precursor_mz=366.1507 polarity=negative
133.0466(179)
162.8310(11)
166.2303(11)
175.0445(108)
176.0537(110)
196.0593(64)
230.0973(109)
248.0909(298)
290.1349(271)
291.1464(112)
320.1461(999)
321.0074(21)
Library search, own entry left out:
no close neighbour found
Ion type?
[M+HCOO]-
Proposed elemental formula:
C18H21F2NO2
Which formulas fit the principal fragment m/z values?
320.1461 C18H20F2NO2-; 290.1349 C17H18F2NO-; 248.0909 C14H12F2NO-; 196.0593 C10H8F2NO-
Write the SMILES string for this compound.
CC1(C)C(NC(=O)C2CC2c2ccc(F)cc2F)C2CCOC21
Record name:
2-(2,4-difluorophenyl)-N-{7,7-dimethyl-2-oxabicyclo[3.2.0]heptan-6-yl}cyclopropane-1-carboxamide
MS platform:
Bruker timsTOF Pro 2
Which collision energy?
40 eV
Collision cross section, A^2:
188.3
